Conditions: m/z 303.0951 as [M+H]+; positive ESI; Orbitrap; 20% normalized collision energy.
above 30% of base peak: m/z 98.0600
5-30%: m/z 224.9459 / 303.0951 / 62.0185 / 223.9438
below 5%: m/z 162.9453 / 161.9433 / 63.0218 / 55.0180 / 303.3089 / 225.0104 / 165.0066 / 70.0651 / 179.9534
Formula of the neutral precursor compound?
C13H13F3N2O3
Major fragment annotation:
98.0600 C5H8NO+
Proposed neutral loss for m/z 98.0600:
C8H6F3NO2
Double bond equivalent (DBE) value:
7
Structure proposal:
O=C1CCCC(C(=O)Nc2ccc(OC(F)F)c(F)c2)N1
